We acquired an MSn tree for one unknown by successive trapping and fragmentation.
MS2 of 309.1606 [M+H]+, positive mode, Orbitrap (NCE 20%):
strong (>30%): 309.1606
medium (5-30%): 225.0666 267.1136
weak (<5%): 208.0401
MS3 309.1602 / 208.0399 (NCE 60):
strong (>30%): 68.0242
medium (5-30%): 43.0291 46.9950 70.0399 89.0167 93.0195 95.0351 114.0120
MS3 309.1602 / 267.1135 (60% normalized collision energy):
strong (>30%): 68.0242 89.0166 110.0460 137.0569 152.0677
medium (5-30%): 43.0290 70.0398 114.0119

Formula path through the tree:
C12H21N8S+, minus C6H15N gives C6H6N7S+
C12H21N8S+, minus C3H6 gives C9H15N8S+
Provide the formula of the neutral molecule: C12H20N8S. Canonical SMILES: CSc1ncn(-c2nc(NC(C)C)nc(NC(C)C)n2)n1. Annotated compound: 6-[3-(METHYLSULFANYL)-1H-1,2,4-TRIAZOL-1-YL]-N2,N4-BIS(PROPAN-2-YL)-1,3,5-TRIAZINE-2,4-DIAMINE.
